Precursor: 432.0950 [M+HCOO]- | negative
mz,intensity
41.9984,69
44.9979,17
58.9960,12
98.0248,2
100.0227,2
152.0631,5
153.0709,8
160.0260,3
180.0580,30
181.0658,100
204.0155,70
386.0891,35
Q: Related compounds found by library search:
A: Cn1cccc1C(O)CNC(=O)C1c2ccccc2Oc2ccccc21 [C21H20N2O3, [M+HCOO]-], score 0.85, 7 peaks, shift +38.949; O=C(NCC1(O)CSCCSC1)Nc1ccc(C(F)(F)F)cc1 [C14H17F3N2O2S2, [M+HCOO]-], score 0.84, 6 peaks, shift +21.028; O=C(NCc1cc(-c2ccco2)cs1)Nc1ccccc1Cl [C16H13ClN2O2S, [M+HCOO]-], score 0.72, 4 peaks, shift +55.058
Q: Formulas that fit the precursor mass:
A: C20H21NO3S2 (+1.3 ppm), C14H14N9O3P (+2.8 ppm), C21H14FN5S (+3.6 ppm), C15H21F4NO2S2 (+4.7 ppm); 73 CHNOPSFCl formulas within 5 ppm
Q: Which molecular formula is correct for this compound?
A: C20H21NO3S2
Q: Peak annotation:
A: 204.0155 C7H10NO2S2-, 181.0658 C13H9O-, 41.9984 CNO-
Q: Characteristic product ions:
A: 41.9984 = cyanate
Q: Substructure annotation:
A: amide; alcohol; thioether; benzene ring
Q: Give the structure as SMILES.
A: O=C(NCC1(O)CSCCSC1)C1c2ccccc2Oc2ccccc21
Q: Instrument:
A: Orbitrap ID-X, MSn scans merged into one pseudo-MS2
Q: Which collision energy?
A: stepped or merged NCE 15/20/40/60
